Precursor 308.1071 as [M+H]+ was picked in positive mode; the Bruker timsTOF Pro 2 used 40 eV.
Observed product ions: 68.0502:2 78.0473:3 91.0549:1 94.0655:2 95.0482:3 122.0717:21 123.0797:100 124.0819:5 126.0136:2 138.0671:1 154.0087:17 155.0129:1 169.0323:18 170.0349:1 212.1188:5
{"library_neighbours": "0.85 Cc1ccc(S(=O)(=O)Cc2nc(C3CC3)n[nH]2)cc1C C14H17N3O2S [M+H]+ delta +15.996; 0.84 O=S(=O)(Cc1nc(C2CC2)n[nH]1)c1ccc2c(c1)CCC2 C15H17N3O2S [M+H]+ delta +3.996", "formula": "C14H17N3O3S", "fragments": "169.0323 C8H9O2S+, 154.0087 C5H4N3OS+, 123.0797 C8H11O+, 122.0717 C6H8N3+, 78.0473 C6H6+", "smiles": "COCc1ccc(S(=O)(=O)Cc2nc(C3CC3)n[nH]2)cc1"}
